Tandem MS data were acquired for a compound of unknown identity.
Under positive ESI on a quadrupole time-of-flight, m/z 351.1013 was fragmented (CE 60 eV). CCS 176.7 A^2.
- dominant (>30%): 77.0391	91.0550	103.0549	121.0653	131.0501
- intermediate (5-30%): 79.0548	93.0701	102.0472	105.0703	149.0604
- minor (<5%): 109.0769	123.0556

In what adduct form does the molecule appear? [M+H]+
Based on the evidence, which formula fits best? C16H18N2O5S
Putative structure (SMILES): Cc1cc(C)c(S(=O)(=O)Nc2c(C)noc2C2CC2)cc1C(=O)O
